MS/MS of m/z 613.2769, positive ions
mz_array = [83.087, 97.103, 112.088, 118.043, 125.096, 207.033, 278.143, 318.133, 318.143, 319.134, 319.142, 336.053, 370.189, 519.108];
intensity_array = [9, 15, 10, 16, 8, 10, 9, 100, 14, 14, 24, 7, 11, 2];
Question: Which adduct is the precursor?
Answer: [2M+Na]+
Question: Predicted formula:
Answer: C16H17N5O
Question: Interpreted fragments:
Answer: 318.133 C16H17N5NaO+
Question: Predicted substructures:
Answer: amide, benzene ring, indole
Question: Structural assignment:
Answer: CCCn1ccc2cc(NC(=O)c3nccnc3N)ccc21
Question: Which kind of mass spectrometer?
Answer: Bruker timsTOF Pro 2
Question: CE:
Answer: 60 eV
Question: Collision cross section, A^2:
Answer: 237.0
